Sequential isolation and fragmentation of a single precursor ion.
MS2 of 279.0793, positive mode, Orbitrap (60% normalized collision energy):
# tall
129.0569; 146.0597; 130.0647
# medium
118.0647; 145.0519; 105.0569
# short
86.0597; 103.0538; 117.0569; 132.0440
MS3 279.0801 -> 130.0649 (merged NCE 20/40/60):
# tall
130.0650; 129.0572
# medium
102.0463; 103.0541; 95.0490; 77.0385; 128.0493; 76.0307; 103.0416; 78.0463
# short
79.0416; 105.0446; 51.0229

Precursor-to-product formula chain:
C13H15N2O3S+ -(C4H7NO3S)-> C9H8N+
{"adduct": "[M+H]+", "formula": "C13H14N2O3S", "smiles": "O=S(=O)(c1cccc2cnccc12)N1CCOCC1"}
